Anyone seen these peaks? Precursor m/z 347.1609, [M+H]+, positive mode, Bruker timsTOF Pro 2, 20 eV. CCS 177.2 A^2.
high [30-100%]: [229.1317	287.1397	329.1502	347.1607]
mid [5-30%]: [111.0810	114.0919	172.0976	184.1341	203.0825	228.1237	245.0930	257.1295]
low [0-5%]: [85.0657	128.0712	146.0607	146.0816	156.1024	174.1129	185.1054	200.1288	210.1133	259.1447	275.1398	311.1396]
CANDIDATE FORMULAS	C9H24FN6O5P (+1.9 ppm), C18H22N2O5 (+2.2 ppm), C13H23ClN6O3 (+4.6 ppm), C14H24FN4O3P (-9.8 ppm), C14H23F5N2S (+9.9 ppm); 67 CHNOPSFCl formulas within 10 ppm
FORMULA	C18H22N2O5
FRAGMENTS	329.1502 C18H21N2O4+, 287.1397 C16H19N2O3+, 245.0930 C13H13N2O3+, 228.1237 C11H18NO4+, 203.0825 C11H11N2O2+, 184.1341 C10H18NO2+, 114.0919 C6H12NO+, 111.0810 C7H11O+
GROUPS	carboxylic acid, amide, nitrile, benzene ring
SMILES	c1(C#N)ccccc1OC(C)C(=O)N(CCC(=O)O)CC1CCCO1
NAME	3-[2-(2-cyanophenoxy)-N-[(oxolan-2-yl)methyl]propanamido]propanoic acid
